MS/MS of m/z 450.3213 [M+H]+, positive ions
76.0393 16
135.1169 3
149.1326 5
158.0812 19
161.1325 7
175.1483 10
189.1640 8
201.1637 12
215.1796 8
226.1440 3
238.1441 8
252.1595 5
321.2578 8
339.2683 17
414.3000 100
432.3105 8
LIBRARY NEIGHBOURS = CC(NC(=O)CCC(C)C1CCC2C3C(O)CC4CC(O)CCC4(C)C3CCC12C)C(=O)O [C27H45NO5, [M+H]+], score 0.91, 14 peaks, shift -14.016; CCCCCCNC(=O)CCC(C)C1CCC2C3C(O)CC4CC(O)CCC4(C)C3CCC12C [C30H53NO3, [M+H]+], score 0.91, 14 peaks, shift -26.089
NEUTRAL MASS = 449.3141
FORMULA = C26H43NO5
FRAGMENTS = 414.3000 C26H40NO3+, 339.2683 C24H35O+, 158.0812 C7H12NO3+
NEUTRAL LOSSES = H4O2 (two waters) to 414.3000
NP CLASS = Terpenoids / Steroids
GROUPS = carboxylic acid, amide, alcohol, steroid-type tetracycle
SMILES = CC(CCC(=O)NCC(=O)O)C1CCC2C3C(O)CC4CC(O)CCC4(C)C3CCC12C
MAIN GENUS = Homo
INSTRUMENT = Orbitrap ID-X
COLLISION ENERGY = NCE 20%
